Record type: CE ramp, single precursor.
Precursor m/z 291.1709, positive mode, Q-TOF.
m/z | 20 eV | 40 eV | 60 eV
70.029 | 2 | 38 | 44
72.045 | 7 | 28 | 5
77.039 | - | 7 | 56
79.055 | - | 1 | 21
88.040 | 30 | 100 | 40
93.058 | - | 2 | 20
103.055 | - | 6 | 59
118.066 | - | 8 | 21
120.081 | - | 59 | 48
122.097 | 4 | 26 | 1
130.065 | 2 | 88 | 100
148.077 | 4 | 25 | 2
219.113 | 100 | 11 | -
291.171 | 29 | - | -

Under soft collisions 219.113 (C12H15N2O2+) leads; under hard collisions 130.065 (C9H8N+) leads.
Adduct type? [M+H]+. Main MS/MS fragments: 219.113 C12H15N2O2+; 148.077 C9H10NO+; 130.065 C9H8N+; 122.097 C8H12N+; 120.081 C8H10N+; 118.066 C8H8N+; 103.055 C8H7+; 93.058 C6H7N+. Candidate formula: C16H22N2O3. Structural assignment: CCc1ccccc1NC(=O)C(=O)N1CCOCCC1C.
